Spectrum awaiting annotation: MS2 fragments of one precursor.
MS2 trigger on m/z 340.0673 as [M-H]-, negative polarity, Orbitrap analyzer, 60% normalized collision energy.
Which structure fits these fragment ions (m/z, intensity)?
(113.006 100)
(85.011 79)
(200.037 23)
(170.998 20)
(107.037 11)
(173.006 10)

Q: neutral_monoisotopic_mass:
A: 341.0756
Q: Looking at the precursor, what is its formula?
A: C15H18NO4S2-
Q: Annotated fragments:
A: 200.037 C8H10NO3S-; 170.998 C6H5NO3S-; 113.006 C5H5OS-; 85.011 C4H5S-
Q: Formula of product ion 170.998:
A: C6H5NO3S-
Q: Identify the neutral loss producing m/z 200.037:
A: C7H8OS
Q: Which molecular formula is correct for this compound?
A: C15H19NO4S2
Q: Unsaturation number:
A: 7
Q: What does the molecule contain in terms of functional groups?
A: sulfonamide; thioether; benzene ring; furan
Q: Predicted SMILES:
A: CCOc1ccc(S(=O)(=O)NCCSCc2ccco2)cc1
